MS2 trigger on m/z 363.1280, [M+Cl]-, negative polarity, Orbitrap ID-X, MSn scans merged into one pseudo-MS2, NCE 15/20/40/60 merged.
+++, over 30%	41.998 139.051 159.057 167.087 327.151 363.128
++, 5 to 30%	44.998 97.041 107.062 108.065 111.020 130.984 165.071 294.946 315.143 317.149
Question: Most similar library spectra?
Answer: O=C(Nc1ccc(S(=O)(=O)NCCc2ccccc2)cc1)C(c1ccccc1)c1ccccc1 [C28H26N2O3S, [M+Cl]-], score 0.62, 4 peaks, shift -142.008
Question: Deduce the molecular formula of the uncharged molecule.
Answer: C19H21FN2O2
Question: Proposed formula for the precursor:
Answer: C19H21ClFN2O2-
Question: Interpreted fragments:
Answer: 327.151 C19H20FN2O2-, 167.087 C13H11-, 165.071 C13H9-, 159.057 C6H8FN2O2-, 139.051 C6H7N2O2-, 111.020 C4H3N2O2-, 97.041 C4H5N2O-, 41.998 CNO-
Question: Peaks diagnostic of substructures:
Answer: 41.998 = cyanate
Question: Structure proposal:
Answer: CC(NC(=O)C(c1ccccc1)c1ccccc1)C(=O)NCCF
